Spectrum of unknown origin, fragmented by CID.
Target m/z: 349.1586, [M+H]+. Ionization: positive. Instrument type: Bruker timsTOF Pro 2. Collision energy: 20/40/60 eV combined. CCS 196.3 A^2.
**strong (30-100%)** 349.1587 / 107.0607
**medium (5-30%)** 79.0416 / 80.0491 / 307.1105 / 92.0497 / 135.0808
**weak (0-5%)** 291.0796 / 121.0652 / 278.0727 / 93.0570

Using [M+H]+, the arithmetic 349.1586 - 1.0073 gives 348.1513 Da for M.
Mass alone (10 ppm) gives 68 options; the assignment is C18H24N2O3S, error +1.6 ppm, RDBE 8.
Breaking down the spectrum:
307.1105 C15H19N2O3S+, loss of propene (C3H6)
291.0796 C14H15N2O3S+, loss of C4H10
135.0808 C9H11O+, loss of C9H14N2O2S
107.0607 C6H7N2+, loss of C12H18O3S
92.0497 C6H6N+, loss of C12H19NO3S
80.0491 C5H6N+, loss of C13H19NO3S
79.0416 C5H5N+, loss of C13H20NO3S
Cleaved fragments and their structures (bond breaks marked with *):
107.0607 *NCc1cccnc1
92.0497 *Cc1cccnc1
80.0491 *c1cccnc1
79.0416 *c1cccnc1
It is 3-(propan-2-yl)-4-propoxy-N-[(pyridin-3-yl)methyl]benzene-1-sulfonamide, C18H24N2O3S; SMILES string CCCOc1ccc(S(=O)(=O)NCc2cccnc2)cc1C(C)C.
